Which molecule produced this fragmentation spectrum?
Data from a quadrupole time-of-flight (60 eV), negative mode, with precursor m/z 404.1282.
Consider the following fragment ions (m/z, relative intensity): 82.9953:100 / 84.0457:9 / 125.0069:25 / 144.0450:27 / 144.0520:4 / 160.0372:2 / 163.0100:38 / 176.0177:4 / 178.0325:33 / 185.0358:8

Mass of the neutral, [M+HCOO]- basis: 404.1282 - 44.9982 = 359.1300 Da
Of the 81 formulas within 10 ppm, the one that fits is C18H21N3O3S (-1.0 ppm, RDBE 10).
Identify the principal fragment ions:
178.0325 C9H8NOS-, loss of C10H14N2O4
176.0177 C9H6NOS-, loss of C10H16N2O4
163.0100 C8H5NOS-, loss of C11H17N2O4
84.0457 C4H6NO-, loss of C15H16N2O4S
82.9953 C4H3S-, loss of C15H19N3O5
Pieces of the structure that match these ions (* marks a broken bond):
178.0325 *Cc1nc(-c2ccsc2)oc1C
176.0177 *Cc1nc(-c2ccsc2)oc1C
163.0100 *c1nc(-c2ccsc2)oc1C
84.0457 *C(=O)N1CC(*)C1
Answer: C18H21N3O3S, Cc1oc(-c2ccsc2)nc1CC(=O)N1CC(NC(=O)C2CCC2)C1
